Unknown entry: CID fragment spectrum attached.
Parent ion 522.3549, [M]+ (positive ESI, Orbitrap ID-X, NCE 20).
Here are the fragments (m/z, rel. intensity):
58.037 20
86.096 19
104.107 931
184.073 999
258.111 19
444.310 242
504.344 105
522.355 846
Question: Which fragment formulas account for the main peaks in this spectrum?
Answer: 504.344 C26H51NO6P+, 184.073 C5H15NO4P+, 104.107 C5H14NO+
Question: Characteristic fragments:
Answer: 184.073 = phosphocholine head group, 104.107 = choline
Question: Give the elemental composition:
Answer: C26H53NO7P+
Question: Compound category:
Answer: Glycerophospholipids
Question: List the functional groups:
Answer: ester, alcohol, quaternary ammonium, phosphate, long alkyl chain
Question: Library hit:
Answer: 1-Oleoylglycerophosphocholine
Question: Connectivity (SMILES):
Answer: C(=CCCCCCCCC(=O)OCC(O)COP(=O)(O)OCC[N+](C)(C)C)CCCCCCCC
